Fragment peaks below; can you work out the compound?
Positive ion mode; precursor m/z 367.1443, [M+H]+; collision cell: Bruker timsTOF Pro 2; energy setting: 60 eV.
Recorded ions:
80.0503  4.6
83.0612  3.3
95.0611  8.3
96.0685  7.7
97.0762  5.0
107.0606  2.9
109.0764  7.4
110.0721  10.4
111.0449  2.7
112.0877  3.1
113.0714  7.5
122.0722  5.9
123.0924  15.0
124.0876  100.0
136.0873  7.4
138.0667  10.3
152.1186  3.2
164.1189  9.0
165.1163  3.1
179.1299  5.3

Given [M+H]+, one obtains M = 367.1443 - 1.0073 = 366.1370 Da.
Considering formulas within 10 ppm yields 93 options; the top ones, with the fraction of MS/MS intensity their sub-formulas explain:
C24H18N2O2 +0.5 ppm, 100%
C16H19F5N2O2 +1.0 ppm, 100%
C11H17F3N8O3 -1.5 ppm, 100%
C16H22N4O4S +2.3 ppm, 100%
C19H19ClN6 +2.9 ppm, 100%
On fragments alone C16H22N4O4S and C24H18N2O2 are a draw. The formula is C16H22N4O4S (+2.3 ppm, RDBE 8).
Peak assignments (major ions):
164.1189 C9H14N3+, loss of C7H9NO4S
138.0667 C6H8N3O+, loss of C10H15NO3S
124.0876 C6H10N3+, loss of C10H13NO4S
123.0924 C7H11N2+, loss of C9H12N2O4S
110.0721 C5H8N3+, loss of C11H15NO4S
96.0685 C5H8N2+, loss of C11H15N2O4S
95.0611 C5H7N2+, loss of C11H16N2O4S
Fragment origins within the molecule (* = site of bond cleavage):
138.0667 *C(=O)N(*)c1cc(C)nn1C
124.0876 *CN(*)c1cc(C)nn1C
110.0721 *N(*)c1cc(C)nn1C
96.0685 *c1cc(C)nn1C
Best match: N-[1-(1,3-dimethyl-1H-pyrazol-5-yl)-2-oxopiperidin-3-yl]-2,5-dimethylfuran-3-sulfonamide (C16H22N4O4S), SMILES Cc1cc(N2CCCC(NS(=O)(=O)c3cc(C)oc3C)C2=O)n(C)n1
